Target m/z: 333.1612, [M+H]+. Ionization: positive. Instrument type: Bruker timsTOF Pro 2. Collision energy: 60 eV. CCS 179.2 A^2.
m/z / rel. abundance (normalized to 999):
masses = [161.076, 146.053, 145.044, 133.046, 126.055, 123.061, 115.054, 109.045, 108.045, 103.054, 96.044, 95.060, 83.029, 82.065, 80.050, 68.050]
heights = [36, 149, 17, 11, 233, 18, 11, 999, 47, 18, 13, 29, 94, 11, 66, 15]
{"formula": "C18H21FN2O3", "smiles": "CC(CC(=O)N1CC(c2cc(CO)on2)C1)Cc1cccc(F)c1", "name": "4-(3-fluorophenyl)-1-{3-[5-(hydroxymethyl)-1,2-oxazol-3-yl]azetidin-1-yl}-3-methylbutan-1-one"}
